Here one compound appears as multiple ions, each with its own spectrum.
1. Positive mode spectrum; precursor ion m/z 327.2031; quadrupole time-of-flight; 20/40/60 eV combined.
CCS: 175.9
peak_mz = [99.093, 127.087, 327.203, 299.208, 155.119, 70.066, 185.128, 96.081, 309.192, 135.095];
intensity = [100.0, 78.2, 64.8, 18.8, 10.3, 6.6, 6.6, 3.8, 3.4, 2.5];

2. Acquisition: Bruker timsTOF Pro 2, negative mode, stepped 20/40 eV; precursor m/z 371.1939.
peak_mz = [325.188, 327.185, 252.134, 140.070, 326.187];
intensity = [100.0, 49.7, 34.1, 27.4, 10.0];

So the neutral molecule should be 326.1958 from 327.2031 as [M+H]+, 326.1957 from 371.1939 as [M+HCOO]-.
{"formula": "C15H26N4O4", "fragments": "from the [M+HCOO]- precursor, 325.188 C15H25N4O4-", "smiles": "CNC(=O)CC1(O)CCCN(C(=O)CN2CCN(C)C(=O)C2)C1"}
